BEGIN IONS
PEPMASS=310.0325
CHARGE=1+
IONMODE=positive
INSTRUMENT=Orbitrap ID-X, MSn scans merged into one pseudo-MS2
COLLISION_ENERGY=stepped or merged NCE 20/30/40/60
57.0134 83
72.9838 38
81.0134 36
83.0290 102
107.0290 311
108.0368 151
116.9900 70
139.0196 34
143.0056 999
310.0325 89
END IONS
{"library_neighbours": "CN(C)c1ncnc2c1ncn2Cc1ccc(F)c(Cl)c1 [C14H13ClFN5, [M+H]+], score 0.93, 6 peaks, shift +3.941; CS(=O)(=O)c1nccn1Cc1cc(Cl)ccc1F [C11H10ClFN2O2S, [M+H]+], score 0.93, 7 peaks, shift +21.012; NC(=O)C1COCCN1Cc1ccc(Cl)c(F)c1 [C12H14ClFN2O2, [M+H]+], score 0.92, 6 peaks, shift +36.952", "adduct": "[M+H]+", "neutral_mass": "309.0251", "formula": "C12H9ClFN5S", "fragments": "143.0056 C7H5ClF+; 108.0368 C7H5F+; 107.0290 C7H4F+", "class": "Organoheterocyclic compounds / Triazolopyrimidines", "smiles": "Cn1nnc2c(SCc3c(F)cccc3Cl)ncnc21"}
